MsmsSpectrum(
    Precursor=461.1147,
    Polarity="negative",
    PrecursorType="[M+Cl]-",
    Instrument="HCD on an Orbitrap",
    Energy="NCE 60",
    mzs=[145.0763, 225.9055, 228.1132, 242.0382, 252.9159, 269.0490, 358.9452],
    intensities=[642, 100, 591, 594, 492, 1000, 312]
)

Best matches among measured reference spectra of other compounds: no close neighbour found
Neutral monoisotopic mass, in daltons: 426.1459
Deduce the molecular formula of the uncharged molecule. C22H23ClN4O3
Contained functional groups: amide; methoxy; aniline nitrogen; benzene ring; pyrimidine; aryl chloride
Best-matching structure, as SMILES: COc1ccc(NC(=O)Cn2c(Nc3cc(C)cc(C)c3)nc(C)cc2=O)cc1Cl
